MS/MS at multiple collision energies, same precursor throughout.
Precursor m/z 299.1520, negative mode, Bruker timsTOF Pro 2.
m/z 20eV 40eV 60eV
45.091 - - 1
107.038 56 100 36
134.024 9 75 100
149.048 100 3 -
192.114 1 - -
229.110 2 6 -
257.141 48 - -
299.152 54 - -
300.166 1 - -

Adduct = [M-H]-
Fragments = 257.141 C14H17N4O-, 134.024 C7H4NO2-
Formula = C16H20N4O2
Smiles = CC(=O)Nc1ccccc1OCc1nnc(C2CCC2)n1C
Name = N-{2-[(5-cyclobutyl-4-methyl-4H-1,2,4-triazol-3-yl)methoxy]phenyl}acetamide
